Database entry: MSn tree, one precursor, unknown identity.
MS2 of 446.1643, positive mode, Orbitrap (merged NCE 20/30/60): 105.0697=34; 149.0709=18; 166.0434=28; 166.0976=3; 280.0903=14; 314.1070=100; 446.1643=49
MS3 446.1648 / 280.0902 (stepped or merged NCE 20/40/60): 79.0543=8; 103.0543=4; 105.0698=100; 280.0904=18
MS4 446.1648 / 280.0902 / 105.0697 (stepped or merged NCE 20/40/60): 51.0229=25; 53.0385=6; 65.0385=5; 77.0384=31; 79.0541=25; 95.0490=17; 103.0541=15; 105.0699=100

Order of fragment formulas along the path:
C24H24N5O2S+, minus C8H10N2O2 gives C16H14N3S+, minus C8H5N3S gives C8H9+
- Precursor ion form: [M+H]+
- Elemental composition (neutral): C24H23N5O2S
- Putative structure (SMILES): Cc1cccc(CC(=O)Nc2cc(-c3cccs3)nn2-c2nc(=O)c3c([nH]2)CCCC3)c1
